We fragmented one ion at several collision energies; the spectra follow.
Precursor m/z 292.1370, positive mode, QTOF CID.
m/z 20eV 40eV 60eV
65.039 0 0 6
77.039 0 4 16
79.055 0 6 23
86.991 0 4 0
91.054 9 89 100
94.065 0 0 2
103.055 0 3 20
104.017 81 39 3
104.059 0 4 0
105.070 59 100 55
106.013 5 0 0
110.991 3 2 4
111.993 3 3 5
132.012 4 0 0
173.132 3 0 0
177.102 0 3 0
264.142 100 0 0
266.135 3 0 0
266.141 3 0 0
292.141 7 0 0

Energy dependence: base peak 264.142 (C15H22NOS+) at low CE -> 91.054 (C7H7+) at high CE.
{"adduct": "[M+H-NH3]+", "fragments": "264.142 C15H22NOS+, 105.070 C8H9+, 104.017 C3H6NOS+, 103.055 C8H7+, 91.054 C7H7+, 79.055 C6H7+, 77.039 C6H5+", "formula": "C16H24N2O2S", "smiles": "CC(C)(C)C(Cc1ccccc1)NC(=O)CSCC(N)=O"}
